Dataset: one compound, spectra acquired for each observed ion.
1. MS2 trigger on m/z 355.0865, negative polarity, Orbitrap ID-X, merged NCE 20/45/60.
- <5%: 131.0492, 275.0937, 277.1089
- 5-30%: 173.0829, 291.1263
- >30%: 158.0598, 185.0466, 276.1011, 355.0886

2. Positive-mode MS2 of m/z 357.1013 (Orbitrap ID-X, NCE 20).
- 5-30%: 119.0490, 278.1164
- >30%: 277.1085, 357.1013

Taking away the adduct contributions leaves 356.0938 from 355.0865 as [M-H]-, 356.0940 from 357.1013 as [M+H]+.
- Predicted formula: C17H16N4O3S
- Major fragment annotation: from the [M+H]+ precursor, 278.1164 C16H14N4O+; 277.1085 C16H13N4O+; 119.0490 C8H7O+
- SMILES: CS(=O)(=O)Cc1ccc(C(=O)Nc2cccc(-c3ncn[nH]3)c2)cc1
